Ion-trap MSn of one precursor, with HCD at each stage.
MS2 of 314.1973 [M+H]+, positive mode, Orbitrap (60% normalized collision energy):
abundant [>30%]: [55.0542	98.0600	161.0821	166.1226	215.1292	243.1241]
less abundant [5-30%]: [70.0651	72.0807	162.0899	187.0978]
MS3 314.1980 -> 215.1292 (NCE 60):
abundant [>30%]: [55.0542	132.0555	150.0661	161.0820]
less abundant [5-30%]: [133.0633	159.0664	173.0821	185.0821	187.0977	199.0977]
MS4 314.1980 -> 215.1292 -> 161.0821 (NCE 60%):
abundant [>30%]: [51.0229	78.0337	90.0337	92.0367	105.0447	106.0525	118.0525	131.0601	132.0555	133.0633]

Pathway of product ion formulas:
C17H24N5O+ -(C5H9NO)-> C12H15N4+ -(C4H6)-> C8H9N4+
Question: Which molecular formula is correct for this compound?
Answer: C17H23N5O
Question: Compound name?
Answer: 1-{1-methyl-1H-pyrazolo[3,4-b]pyridin-4-yl}-4-(pyrrolidine-1-carbonyl)piperidine
Question: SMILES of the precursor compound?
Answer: Cn1ncc2c(N3CCC(C(=O)N4CCCC4)CC3)ccnc21
